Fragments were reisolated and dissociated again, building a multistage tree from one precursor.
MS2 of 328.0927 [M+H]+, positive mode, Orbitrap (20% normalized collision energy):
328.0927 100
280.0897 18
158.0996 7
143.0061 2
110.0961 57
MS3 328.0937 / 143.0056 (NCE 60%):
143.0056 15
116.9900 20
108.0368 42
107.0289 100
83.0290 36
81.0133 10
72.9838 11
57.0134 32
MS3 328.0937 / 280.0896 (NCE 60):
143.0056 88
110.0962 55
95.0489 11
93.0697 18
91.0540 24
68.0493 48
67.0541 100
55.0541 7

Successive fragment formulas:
C16H20ClFNOS+, minus C9H15NOS gives C7H5ClF+
C16H20ClFNOS+, minus CH4S gives C15H16ClFNO+
FORMULA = C16H19ClFNOS
SMILES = CSC1CC2CCC(C1)N2C(=O)Cc1c(F)cccc1Cl
